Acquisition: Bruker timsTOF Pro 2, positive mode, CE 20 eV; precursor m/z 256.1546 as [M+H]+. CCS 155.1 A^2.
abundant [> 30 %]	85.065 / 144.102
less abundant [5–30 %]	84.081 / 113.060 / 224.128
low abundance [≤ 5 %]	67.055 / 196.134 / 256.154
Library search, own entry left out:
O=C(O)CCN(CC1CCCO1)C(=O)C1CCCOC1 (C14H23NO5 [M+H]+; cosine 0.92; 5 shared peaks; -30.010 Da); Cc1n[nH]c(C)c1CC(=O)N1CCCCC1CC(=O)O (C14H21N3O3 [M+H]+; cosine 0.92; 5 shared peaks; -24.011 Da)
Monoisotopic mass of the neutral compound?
255.1471
State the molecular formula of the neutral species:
C13H21NO4
Give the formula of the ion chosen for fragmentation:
C13H22NO4+
Peak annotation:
224.128 C12H18NO3+, 144.102 C7H14NO2+, 113.060 C6H9O2+, 85.065 C5H9O+, 84.081 C5H10N+
Tentative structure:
O=C(C1CCOCC1)N(C1CC1)C(C)C(=O)OC
